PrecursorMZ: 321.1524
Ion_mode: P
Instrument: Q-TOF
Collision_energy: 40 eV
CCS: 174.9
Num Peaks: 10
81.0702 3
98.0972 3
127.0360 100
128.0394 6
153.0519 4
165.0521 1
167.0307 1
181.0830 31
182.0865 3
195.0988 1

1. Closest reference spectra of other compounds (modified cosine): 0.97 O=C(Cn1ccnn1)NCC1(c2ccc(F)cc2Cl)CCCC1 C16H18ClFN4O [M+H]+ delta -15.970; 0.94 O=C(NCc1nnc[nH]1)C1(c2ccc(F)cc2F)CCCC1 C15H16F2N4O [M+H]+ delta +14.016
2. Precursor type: [M+H]+
3. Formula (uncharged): C16H18F2N4O
4. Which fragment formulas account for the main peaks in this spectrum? 181.0830 C11H11F2+; 153.0519 C9H7F2+; 127.0360 C7H5F2+
5. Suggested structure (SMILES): O=C(Cn1ccnn1)NCC1(c2ccc(F)cc2F)CCCC1
